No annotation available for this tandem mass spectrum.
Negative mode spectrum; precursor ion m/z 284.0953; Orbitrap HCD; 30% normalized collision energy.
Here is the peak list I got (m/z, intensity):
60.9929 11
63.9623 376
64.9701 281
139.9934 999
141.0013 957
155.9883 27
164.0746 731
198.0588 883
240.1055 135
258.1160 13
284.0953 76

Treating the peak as [M-H]- leaves a neutral of 284.0953 + 1.0073 = 285.1026 Da.
A 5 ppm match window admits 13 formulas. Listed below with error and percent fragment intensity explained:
C8H20ClN5O2S -0.2 ppm, 32%
C7H20N5O3PS +0.5 ppm, 97%
C13H19NO4S -3.2 ppm, 100%
C11H13F2N5O2 -4.1 ppm, 40%
C9H12F5N5 +4.5 ppm, 17%
Fragment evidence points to C13H19NO4S; deviation -3.2 ppm, 5 rings plus double bonds.
Which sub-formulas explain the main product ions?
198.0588 C9H12NO2S-, loss of C4H6O2
164.0746 C6H14NO2S-, loss of C7H4O2
141.0013 C6H5O2S-, loss of C7H13NO2
139.9934 C6H4O2S-, loss of C7H14NO2
63.9623 O2S-, loss of C13H18NO2
Substructure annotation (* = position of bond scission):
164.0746 *S(=O)(=O)N(CCC)CCC
141.0013 *c1ccc(S(*)(=O)=O)cc1
139.9934 *c1ccc(S(*)(=O)=O)cc1
Chemotaxonomic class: Benzene and substituted derivatives / Benzenesulfonamides
Here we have probenecid, C13H19NO4S, whose SMILES is CCCN(CCC)S(=O)(=O)c1ccc(C(=O)O)cc1.
